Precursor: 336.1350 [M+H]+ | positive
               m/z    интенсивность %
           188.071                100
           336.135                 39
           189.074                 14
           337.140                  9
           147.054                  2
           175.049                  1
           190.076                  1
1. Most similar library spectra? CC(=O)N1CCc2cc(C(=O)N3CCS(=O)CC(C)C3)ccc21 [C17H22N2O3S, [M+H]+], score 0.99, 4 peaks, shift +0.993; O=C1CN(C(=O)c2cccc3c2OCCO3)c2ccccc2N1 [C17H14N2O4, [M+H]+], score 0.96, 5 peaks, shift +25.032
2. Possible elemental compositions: C19H17N3O3 (+2.2 ppm), C11H18F5N3O3 (+2.7 ppm), C12H22FN5OS2 (+8.2 ppm); 60 CHNOPSFCl formulas within 10 ppm
3. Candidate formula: C19H17N3O3
4. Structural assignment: O=C1CN(C(=O)c2ccc(N3CCCC3=O)cc2)c2ccccc2N1
5. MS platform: Bruker timsTOF Pro 2
6. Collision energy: 20 eV
7. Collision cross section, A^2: 183.6
